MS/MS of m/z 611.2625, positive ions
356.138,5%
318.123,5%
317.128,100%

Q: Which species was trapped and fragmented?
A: [2M+Na]+
Q: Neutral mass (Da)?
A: 294.1368
Q: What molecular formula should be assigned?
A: C18H18N2O2
Q: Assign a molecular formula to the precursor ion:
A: C36H36N4NaO4+
Q: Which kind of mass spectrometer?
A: Bruker timsTOF Pro 2
Q: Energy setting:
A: 40 eV
Q: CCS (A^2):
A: 285.3
